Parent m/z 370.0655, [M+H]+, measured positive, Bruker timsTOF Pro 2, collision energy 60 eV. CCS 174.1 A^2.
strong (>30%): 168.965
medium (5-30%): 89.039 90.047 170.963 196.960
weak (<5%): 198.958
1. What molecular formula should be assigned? C16H20BrNO4
2. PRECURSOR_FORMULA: C16H21BrNO4+
3. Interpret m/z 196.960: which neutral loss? C8H15NO3
4. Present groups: carboxylic acid, amide, benzene ring, aryl bromide
5. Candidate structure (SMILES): Cc1c(Br)cccc1C(=O)N(CCC(=O)O)C1CCOCC1
